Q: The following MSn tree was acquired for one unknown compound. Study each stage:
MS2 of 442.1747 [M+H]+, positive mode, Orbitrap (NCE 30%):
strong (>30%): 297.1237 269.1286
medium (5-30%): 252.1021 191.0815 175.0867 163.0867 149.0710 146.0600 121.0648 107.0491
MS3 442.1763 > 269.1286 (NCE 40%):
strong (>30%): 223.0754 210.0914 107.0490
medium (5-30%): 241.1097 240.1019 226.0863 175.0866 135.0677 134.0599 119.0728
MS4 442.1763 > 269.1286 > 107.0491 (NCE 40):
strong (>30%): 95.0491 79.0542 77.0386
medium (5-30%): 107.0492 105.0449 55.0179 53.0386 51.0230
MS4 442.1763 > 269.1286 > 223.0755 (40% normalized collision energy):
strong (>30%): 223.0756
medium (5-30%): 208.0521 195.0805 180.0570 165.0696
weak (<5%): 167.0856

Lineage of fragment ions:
C26H24N3O4+ -(C10H7NO2)-> C16H17N2O2+ -(C9H10N2O)-> C7H7O+
C26H24N3O4+ -(C10H7NO2)-> C16H17N2O2+ -(CH6N2)-> C15H11O2+
Q: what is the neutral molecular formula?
C26H23N3O4
Which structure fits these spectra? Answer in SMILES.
COc1ccc(C=NNC(=O)COc2ccccc2)cc1COc1cccc2cccnc12
